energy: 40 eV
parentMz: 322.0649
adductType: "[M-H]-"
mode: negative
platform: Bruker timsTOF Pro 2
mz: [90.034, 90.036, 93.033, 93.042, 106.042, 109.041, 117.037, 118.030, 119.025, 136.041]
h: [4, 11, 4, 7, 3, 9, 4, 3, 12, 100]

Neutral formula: C14H11F2N3O4. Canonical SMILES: O=C(Cc1ccccc1[N+](=O)[O-])Nc1ncccc1OC(F)F. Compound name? N-[3-(difluoromethoxy)pyridin-2-yl]-2-(2-nitrophenyl)acetamide.
